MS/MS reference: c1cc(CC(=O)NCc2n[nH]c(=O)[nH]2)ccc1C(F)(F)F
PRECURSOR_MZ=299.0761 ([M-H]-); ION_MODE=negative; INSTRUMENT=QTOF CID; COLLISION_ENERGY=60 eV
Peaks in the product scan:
84.022	92
97.028	34
113.047	999
